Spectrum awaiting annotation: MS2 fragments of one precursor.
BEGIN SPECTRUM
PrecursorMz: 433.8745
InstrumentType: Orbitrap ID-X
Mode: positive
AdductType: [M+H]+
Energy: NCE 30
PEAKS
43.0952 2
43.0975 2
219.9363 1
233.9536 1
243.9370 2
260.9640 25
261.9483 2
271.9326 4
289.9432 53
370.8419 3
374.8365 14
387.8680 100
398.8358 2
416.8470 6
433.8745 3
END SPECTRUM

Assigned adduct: [M+H]+. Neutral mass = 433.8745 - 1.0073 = 432.8672 Da.
The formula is C9H9I2NO3 (+0.1 ppm, RDBE 5).
Formulas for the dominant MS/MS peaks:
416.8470 C9H7I2O3+, loss of ammonia (H3N)
387.8680 C8H8I2NO+, loss of formic acid (or H2O + CO) (CH2O2)
289.9432 C9H7IO3+, loss of H3IN
271.9326 C9H5IO2+, loss of H5INO
260.9640 C8H8INO+, loss of CH2IO2
Proposed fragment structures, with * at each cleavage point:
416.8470 *C(Cc1cc(I)c(O)c(I)c1)C(=O)O
387.8680 *C(N)Cc1cc(I)c(O)c(I)c1
Our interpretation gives 3,5-Diiodo-L-tyrosine (C9H9I2NO3): NC(Cc1cc(I)c(O)c(I)c1)C(=O)O
Class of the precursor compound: Organic acids and derivatives / Carboxylic acids and derivatives
Found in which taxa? Homo sapiens
